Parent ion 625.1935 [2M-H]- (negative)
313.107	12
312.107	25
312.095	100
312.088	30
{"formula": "C15H15N5OS", "rdbe": "11", "instrument": "Bruker timsTOF Pro 2", "collision_energy": "20/40/60 eV combined"}
